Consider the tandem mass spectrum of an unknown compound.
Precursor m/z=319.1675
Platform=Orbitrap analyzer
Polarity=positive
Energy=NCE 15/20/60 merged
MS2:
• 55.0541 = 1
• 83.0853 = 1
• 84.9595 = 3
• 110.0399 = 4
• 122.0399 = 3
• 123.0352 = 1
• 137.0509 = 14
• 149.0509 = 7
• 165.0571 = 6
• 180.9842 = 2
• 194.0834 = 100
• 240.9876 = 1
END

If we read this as [M+H]+, the neutral should be 319.1675 - 1.0073 = 318.1602 Da.
Neutral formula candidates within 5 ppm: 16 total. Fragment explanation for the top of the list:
C15H19FN6O -0.7 ppm, 95%
C18H18N6 +2.9 ppm, 75%
C10H22N8O2S +5.0 ppm, 75%
Given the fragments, C15H19FN6O is the most plausible formula (-0.7 ppm; RDBE 9).
Fragment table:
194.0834 C8H9FN5+, loss of C7H11NO
165.0571 C7H6FN4+, loss of C8H14N2O
Substructure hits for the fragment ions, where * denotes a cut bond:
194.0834 *NCc1nnnn1-c1ccc(F)cc1
165.0571 *c1nnnn1-c1ccc(F)cc1
Best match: O=C(NCc1nnnn1-c1ccc(F)cc1)NC1CCCCC1 [C15H19FN6O]
